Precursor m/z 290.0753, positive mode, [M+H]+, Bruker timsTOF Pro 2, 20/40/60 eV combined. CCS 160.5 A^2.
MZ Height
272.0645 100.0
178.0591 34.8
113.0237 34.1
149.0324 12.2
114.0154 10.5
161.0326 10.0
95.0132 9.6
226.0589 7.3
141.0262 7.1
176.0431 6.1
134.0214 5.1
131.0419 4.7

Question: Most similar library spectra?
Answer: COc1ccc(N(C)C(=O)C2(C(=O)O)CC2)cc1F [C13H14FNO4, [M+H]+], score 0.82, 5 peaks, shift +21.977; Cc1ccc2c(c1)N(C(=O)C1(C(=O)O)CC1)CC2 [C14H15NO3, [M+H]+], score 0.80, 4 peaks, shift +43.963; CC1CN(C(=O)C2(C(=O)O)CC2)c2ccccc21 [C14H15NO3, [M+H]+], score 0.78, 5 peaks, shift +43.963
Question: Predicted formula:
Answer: C11H10F3N3O3
Question: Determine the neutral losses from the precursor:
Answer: H2O (water) to 272.0645
Question: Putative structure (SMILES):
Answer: O=C(O)C1CC1C(=O)NCc1nccc(C(F)(F)F)n1
